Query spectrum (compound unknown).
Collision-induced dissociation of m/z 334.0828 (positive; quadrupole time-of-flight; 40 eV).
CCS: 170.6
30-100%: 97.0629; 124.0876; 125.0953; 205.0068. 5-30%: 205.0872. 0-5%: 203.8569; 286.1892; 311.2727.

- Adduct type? [M+H]+
- Neutral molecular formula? C13H14F3N3O2S
- Best-matching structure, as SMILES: CCn1c(C)nnc1CS(=O)(=O)c1cccc(C(F)(F)F)c1
- Any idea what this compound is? 4-ethyl-3-methyl-5-{[3-(trifluoromethyl)benzenesulfonyl]methyl}-4H-1,2,4-triazole
